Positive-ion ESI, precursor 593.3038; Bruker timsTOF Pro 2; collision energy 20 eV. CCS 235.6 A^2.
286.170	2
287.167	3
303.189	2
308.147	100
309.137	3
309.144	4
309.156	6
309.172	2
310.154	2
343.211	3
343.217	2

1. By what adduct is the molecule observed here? [2M+Na]+
2. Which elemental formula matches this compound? C14H23NO5
3. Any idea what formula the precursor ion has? C28H46N2NaO10+
4. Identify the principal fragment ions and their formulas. 308.147 C14H23NNaO5+
